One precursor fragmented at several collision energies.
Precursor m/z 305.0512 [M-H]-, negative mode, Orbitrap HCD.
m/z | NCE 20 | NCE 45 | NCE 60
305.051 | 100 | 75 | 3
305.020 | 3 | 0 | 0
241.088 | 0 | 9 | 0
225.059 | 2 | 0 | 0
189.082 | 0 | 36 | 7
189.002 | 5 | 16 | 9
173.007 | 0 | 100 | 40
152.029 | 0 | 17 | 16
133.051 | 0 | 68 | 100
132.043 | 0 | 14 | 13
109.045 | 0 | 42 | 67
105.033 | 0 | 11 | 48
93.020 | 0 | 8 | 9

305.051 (C13H10FN4O2S-) rules the low-energy spectrum, and 133.051 (C6H5N4-) rules the high-energy one.
MolecularFormula: C13H11FN4O2S. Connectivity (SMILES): Cc1cc(S(=O)(=O)Nc2cccn3cnnc23)ccc1F. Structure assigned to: 4-FLUORO-3-METHYL-N-{[1,2,4]TRIAZOLO[4,3-A]PYRIDIN-8-YL}BENZENE-1-SULFONAMIDE.
